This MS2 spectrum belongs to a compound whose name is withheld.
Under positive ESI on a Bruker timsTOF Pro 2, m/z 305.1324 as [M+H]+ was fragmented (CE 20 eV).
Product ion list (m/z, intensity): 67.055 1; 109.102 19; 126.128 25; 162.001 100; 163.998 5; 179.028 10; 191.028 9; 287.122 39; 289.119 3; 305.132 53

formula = C16H20N2O2S
smiles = CCCC1(CO)CCCN1C(=O)c1ccc2ncsc2c1
